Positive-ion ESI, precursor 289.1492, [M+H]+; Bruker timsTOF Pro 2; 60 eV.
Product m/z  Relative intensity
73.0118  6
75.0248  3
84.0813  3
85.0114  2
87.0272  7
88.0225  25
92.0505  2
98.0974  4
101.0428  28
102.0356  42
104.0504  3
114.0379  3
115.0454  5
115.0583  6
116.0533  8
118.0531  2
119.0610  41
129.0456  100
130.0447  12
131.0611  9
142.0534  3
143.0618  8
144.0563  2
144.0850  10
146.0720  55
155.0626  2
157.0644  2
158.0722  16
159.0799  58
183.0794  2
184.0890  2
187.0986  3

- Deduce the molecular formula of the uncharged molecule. C15H20N4S
- Structure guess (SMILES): CCC1CN(Cc2nc(N)c3ccccc3n2)CCS1
